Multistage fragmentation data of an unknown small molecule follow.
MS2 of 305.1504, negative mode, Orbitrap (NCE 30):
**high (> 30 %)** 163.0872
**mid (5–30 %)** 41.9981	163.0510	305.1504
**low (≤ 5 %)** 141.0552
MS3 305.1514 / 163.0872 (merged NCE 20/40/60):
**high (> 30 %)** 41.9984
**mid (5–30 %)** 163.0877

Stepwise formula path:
C16H21N2O4-, minus C7H10O3 gives C9H11N2O-
{"adduct": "[M-H]-", "formula": "C16H22N2O4", "smiles": "CC(C)c1ccc(C(=O)NC2(CC(=O)O)CCOCC2)nc1"}
